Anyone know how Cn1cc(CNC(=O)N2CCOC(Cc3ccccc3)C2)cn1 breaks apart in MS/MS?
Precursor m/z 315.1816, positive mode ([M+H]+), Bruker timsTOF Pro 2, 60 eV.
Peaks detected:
m/z (Th)	Rel. Int.
83.062	118
91.055	228
95.061	999
115.054	108
115.061	22
117.070	128
133.090	25
138.067	75
